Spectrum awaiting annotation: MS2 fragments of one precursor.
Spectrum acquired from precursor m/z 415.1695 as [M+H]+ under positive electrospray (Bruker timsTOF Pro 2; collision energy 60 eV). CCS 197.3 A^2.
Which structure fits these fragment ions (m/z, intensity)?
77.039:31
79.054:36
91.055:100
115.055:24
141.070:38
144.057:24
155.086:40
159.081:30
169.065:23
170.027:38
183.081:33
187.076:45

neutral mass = 414.1613
precursor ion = C22H27N2O4S+
fragments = 187.076 C12H11O2+, 183.081 C13H11O+, 170.027 C7H8NO2S+, 155.086 C12H11+, 141.070 C11H9+, 91.055 C7H7+, 79.054 C6H7+, 77.039 C6H5+
diagnostic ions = 91.055 = benzyl/tropylium, 77.039 = phenyl
formula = C22H26N2O4S
rdbe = 11
groups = amide; sulfonamide; benzene ring
smiles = CC(C)c1ccc2c(c1)C1(CCO2)CC1C(=O)NCc1cccc(S(N)(=O)=O)c1
